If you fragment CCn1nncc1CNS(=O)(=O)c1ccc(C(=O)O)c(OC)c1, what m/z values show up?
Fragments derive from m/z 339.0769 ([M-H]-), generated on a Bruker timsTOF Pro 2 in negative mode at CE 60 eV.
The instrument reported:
MEDIUM: 75.027 / 89.025 / 92.026 [C4H2N3-] / 93.034 [C6H5O-] / 108.022 / 131.033 / 131.038 / 171.013 [C7H7O3S-]
LARGE: 75.023 [C6H3-] / 107.037 [C4H3N4-] / 109.029 [C6H5O2-] / 123.045 [C7H7O2-]
CCS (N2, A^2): 267.3
